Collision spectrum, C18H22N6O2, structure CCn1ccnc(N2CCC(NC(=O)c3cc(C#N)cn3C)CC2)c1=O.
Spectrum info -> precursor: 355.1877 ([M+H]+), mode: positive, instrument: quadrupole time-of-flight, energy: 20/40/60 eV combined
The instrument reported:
abundant (above 30% of base peak):
152.082 206.129 355.188
less abundant (5-30%):
97.040 105.045 124.051 133.040 150.067 178.098 249.134
low abundance (below 5%):
78.034 125.071
CCS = 188.4
